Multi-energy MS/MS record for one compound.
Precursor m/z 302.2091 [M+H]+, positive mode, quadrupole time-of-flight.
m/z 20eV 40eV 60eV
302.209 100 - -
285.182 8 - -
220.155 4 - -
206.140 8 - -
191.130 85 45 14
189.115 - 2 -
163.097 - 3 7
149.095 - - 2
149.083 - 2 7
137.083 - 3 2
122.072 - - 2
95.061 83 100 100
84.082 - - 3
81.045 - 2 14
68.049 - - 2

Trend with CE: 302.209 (C15H24N7+) dominant early, 95.061 (C5H7N2+) dominant late.
Determine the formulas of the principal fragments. 191.130 C10H15N4+; 95.061 C5H7N2+; 81.045 C4H5N2+. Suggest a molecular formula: C15H23N7. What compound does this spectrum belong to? N-methyl-6-[2-({[(1-methyl-1H-pyrazol-4-yl)methyl]amino}methyl)pyrrolidin-1-yl]pyrimidin-4-amine. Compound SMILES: CNc1cc(N2CCCC2CNCc2cnn(C)c2)ncn1.
